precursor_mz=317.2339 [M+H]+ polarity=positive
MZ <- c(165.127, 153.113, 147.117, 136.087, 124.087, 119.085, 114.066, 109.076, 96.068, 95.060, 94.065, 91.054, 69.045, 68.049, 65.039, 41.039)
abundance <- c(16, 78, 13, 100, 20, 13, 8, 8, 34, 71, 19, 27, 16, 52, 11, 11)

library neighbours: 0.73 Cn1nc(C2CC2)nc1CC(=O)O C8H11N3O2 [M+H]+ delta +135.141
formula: C18H28N4O
smiles: Cn1nc(C2CC2)nc1CNC1(CO)C2CC3CC(C2)CC1C3
instrument: Orbitrap ID-X, MSn scans merged into one pseudo-MS2
collision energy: merged NCE 20/30/40/60
